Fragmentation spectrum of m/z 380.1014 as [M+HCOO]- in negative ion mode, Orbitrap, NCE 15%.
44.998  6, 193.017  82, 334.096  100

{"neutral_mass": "335.1037", "candidate_formulas": "C16H18ClN3O3 (-1.4 ppm), C10H19ClN7O2P (+1.7 ppm), C13H21NO7S (-2.0 ppm), C17H13N5O3 (+4.1 ppm), C17H13F4N3 (-4.1 ppm); 34 CHNOPSFCl formulas within 5 ppm", "formula": "C16H18ClN3O3", "precursor_ion": "C17H19ClN3O5-", "fragments": "334.096 C16H17ClN3O3-; 193.017 C9H6ClN2O-", "smiles": "c1ccc(Cl)cc1-c1cc(NC(=O)NC2CCC(O)CC2)no1"}
